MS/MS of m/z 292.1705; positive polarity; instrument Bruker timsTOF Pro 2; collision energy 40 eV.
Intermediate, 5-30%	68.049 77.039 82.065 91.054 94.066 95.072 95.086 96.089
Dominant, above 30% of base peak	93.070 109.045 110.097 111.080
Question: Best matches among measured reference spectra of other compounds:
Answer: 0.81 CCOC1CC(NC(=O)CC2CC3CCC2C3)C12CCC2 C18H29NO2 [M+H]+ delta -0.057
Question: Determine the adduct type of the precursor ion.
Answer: [M+H-H2O]+
Question: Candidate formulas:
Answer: C17H24FNO3 (-0.8 ppm), C20H23NO2 (+2.9 ppm), C15H21F2N5 (-8.8 ppm); 19 CHNOPSFCl formulas within 10 ppm
Question: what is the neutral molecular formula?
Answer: C17H24FNO3
Question: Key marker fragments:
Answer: 109.045 = fluorobenzyl, 91.054 = benzyl/tropylium, 77.039 = phenyl
Question: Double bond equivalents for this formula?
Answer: 6
Question: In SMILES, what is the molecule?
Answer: C(C)OC1CC(O)(CNC(=O)Cc2cccc(F)c2)C1(C)C
